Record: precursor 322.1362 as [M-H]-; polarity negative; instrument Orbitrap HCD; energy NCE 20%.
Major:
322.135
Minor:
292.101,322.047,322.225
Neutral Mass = 323.1434
Candidate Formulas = C13H26ClN3O2S (+0.2 ppm), C19H18FN3O (+0.3 ppm), C10H21N5O7 (-1.9 ppm), C7H21F3N7O2P (-3.6 ppm), C14H18F5N3 (+4.3 ppm); 18 CHNOPSFCl formulas within 5 ppm
Formula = C19H18FN3O
Rdbe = 12
